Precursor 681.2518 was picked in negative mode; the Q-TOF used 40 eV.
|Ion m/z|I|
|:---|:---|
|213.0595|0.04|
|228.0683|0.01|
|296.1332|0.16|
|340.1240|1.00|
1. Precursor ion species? [2M-H]-
2. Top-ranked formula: C16H23NO5S
3. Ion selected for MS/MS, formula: C32H45N2O10S2-
4. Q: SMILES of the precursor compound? CCOc1ccc(S(=O)(=O)N2CCC(C(=O)O)CC2)c(C)c1C
